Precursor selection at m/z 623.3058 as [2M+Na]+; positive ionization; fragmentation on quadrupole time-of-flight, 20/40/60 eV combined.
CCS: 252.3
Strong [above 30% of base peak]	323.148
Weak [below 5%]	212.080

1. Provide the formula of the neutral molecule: C16H20N4O2
2. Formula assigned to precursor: C32H40N8NaO4+
3. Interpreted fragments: 323.148 C16H20N4NaO2+
4. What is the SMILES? Cc1ccc(C)c(-n2cnc(=O)n2C(C)C(=O)NC2CC2)c1
